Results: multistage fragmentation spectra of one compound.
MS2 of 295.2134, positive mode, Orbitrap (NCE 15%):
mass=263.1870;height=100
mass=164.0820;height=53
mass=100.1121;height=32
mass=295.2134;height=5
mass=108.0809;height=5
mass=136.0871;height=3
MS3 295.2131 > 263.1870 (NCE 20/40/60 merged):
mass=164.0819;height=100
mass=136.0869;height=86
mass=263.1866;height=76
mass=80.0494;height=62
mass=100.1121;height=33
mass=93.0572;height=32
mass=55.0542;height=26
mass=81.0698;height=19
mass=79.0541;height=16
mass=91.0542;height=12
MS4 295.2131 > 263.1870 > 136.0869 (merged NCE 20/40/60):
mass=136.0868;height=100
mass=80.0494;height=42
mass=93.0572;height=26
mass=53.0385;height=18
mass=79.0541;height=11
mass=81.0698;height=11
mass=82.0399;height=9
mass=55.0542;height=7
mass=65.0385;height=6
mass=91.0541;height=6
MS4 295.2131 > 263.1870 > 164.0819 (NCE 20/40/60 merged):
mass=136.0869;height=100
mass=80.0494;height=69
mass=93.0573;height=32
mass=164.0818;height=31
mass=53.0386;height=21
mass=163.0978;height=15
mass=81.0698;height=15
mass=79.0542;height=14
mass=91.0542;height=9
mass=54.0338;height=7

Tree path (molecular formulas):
C15H27N4O2+ -(CH4O)-> C14H23N4O+ -(C7H13NO)-> C7H10N3+
C15H27N4O2+ -(CH4O)-> C14H23N4O+ -(C6H13N)-> C8H10N3O+
How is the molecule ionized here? [M+H]+. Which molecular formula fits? C15H26N4O2. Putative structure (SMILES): CCC(CC)(CNC(=O)C1(Cc2cn[nH]n2)CCC1)OC.
